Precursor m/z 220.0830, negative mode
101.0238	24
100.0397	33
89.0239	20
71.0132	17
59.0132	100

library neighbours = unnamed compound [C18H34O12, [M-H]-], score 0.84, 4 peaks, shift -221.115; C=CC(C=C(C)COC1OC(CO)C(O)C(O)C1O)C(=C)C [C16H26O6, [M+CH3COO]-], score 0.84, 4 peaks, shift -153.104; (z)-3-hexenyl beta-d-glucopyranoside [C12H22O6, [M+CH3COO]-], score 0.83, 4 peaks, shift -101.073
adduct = [M-H]-
formula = C8H15NO6
fragments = 101.0238 C4H5O3-, 100.0397 C4H6NO2-, 59.0132 C2H3O2-
class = Organic oxygen compounds > Organooxygen compounds
np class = Carbohydrates > Aminosugars and aminoglycosides > Aminosugars
smiles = CC(=O)NC(C=O)C(O)C(O)C(O)CO
reported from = Phaseolus vulgaris, Homo sapiens
instrument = Orbitrap ID-X
collision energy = stepped or merged NCE 20/30/60
